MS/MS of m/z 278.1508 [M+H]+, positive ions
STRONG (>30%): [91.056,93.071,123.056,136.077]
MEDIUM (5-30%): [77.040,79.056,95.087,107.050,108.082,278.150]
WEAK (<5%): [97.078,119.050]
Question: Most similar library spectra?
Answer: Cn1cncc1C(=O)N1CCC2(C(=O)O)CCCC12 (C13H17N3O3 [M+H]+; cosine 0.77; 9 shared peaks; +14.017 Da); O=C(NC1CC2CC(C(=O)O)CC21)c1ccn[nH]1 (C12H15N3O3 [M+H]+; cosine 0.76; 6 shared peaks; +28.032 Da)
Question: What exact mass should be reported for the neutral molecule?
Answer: 277.1426
Question: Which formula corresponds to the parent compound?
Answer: C14H19N3O3
Question: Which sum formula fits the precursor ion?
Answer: C14H20N3O3+
Question: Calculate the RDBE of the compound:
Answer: 7
Question: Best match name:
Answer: rac-(3aR,6aS)-1-(1,4-dimethyl-1H-pyrazole-5-carbonyl)-octahydrocyclopenta[b]pyrrole-3a-carboxylic acid
Question: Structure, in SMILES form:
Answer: Cn1ncc(C)c1C(=O)N1CCC2(C(=O)O)CCCC12
Question: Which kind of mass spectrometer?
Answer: Bruker timsTOF Pro 2
Question: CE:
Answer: 40 eV
